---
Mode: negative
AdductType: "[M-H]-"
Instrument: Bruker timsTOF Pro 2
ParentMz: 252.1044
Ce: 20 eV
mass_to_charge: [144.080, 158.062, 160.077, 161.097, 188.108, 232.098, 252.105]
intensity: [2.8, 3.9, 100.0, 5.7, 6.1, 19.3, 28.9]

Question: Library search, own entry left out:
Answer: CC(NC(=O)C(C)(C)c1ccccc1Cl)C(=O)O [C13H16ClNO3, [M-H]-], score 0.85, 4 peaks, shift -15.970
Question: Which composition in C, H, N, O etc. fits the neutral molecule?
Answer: C13H16FNO3
Question: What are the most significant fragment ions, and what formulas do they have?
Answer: 232.098 C13H14NO3-, 188.108 C12H14NO-, 160.077 C10H10NO-, 158.062 C10H8NO-
Question: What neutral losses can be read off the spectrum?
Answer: FH (hydrogen fluoride) to 232.098
Question: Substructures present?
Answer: carboxylic acid, amide, benzene ring, aryl fluoride
Question: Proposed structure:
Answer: CC(NC(=O)C(C)(C)c1ccccc1F)C(=O)O
Question: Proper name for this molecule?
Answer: (2S)-2-[2-(2-fluorophenyl)-2-methylpropanamido]propanoic acid
